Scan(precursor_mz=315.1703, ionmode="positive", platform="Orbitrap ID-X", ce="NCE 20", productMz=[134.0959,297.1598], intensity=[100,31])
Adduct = [M+H]+
Neutral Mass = 314.1630
Candidate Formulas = C18H22N2O3 (-0.1 ppm), C12H28Cl2N4O (-3.2 ppm), C12H23N6O2P (+3.2 ppm), C13H22F4N2O2 (+4.1 ppm); 17 CHNOPSFCl formulas within 5 ppm
Formula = C18H22N2O3
Fragments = 297.1598 C18H21N2O2+, 134.0959 C9H12N+
Smiles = CCOc1ccc(NC(=O)NCC(C)(O)c2ccccc2)cc1
Name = 1-(4-ethoxyphenyl)-3-(2-hydroxy-2-phenylpropyl)urea
